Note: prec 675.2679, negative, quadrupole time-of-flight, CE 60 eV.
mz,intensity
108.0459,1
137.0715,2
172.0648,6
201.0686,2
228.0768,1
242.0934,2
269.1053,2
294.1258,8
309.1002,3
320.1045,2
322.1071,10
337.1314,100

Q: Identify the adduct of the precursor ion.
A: [2M-H]-
Q: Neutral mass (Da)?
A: 338.1379
Q: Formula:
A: C18H18N4O3
Q: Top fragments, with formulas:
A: 337.1314 C18H17N4O3-
Q: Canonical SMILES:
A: CN(Cc1cccc(=O)[nH]1)C(=O)c1ccc2c(c1)[nH]c(=O)n2C1CC1
